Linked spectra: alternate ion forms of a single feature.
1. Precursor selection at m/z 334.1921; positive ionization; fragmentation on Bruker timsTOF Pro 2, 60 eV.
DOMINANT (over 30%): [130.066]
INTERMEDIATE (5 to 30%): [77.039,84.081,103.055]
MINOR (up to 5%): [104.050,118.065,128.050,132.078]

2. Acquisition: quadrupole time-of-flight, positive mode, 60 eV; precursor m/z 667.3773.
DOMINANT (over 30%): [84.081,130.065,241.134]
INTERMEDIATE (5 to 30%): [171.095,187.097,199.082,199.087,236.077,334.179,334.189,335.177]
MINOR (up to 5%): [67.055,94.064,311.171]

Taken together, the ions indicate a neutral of 333.1848 from 334.1921 as [M+H]+; 333.1850 from 667.3773 as [2M+H]+.
Which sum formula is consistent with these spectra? C21H23N3O
Fragment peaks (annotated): from the [M+H]+ precursor, 130.066 C9H8N+; 103.055 C8H7+; 84.081 C5H10N+; 77.039 C6H5+
Report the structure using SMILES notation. c1cccc2[nH]cc(CC(=O)N3CCC(Nc4ccccc4)CC3)c12
